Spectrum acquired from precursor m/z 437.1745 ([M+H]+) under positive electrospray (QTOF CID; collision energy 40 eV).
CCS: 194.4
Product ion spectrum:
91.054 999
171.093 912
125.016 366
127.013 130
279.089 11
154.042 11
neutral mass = 436.1666
precursor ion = C24H26ClN4O2+
fragments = 171.093 C11H11N2+; 125.016 C7H6Cl+; 91.054 C7H7+
diagnostic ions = 125.016 = chlorobenzyl, 91.054 = benzyl/tropylium
formula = C24H25ClN4O2
rdbe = 14
groups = amide; lactam; benzene ring; pyrazole; aryl chloride
smiles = CN(Cc1cnn(Cc2ccccc2)c1)C(=O)C1CC(=O)N(Cc2ccccc2Cl)C1
